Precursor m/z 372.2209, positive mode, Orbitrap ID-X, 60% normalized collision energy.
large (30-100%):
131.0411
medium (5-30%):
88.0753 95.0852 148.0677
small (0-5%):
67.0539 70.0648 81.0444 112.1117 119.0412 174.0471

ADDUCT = [M+H]+
FORMULA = C17H27F2N5O2
SMILES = O=C(NCc1nccn1C(F)F)NCC1(N2CCOCC2)CCCCC1
